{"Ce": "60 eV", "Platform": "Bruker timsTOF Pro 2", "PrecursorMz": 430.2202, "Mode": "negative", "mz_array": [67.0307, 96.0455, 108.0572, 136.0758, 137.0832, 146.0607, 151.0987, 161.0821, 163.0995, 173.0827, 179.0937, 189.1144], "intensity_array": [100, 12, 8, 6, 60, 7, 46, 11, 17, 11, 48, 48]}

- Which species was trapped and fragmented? [M+HCOO]-
- Identify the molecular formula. C19H27N7O2
- Substructures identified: amide, alcohol, aniline nitrogen, pyrrolidine, imidazole, pyrimidine
- Elucidated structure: c1(N(C)C)cc(N2CC(O)CC2CNC(=O)C2CC(n3ccnc3)C2)ncn1
